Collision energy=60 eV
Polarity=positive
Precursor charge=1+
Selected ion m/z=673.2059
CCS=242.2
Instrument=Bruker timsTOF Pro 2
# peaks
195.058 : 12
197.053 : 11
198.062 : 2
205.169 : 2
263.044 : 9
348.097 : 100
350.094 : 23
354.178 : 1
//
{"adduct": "[2M+Na]+", "formula": "C16H20ClNO4", "fragments": "195.058 C11H12ClO+", "groups": "carboxylic acid, amide, benzene ring, aryl chloride", "smiles": "CCC(NC(=O)C1(c2ccccc2Cl)CCOCC1)C(=O)O"}
